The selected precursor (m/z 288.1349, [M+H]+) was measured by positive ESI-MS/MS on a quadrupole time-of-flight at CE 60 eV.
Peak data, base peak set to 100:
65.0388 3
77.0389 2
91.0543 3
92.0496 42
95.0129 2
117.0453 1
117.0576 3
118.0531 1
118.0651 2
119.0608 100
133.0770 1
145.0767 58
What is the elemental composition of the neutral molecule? C15H17N3O3. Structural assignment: COC(=O)C1(C(=O)NCc2cn3cccc(C)c3n2)CC1.
